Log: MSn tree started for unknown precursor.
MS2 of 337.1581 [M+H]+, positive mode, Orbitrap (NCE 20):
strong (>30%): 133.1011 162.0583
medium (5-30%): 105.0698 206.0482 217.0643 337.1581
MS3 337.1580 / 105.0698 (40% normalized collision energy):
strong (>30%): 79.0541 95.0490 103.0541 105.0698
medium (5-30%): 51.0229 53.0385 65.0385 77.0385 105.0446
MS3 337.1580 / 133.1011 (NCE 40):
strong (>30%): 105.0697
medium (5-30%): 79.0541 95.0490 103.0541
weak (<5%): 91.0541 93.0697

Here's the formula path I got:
C17H25N2O3S+, minus C9H16N2O3S gives C8H9+
C17H25N2O3S+, minus C7H12N2O3S gives C10H13+
formula	C17H24N2O3S
smiles	O=S1(=O)CCC2CN(C(=O)NCc3ccccc3C(C)C)CC21
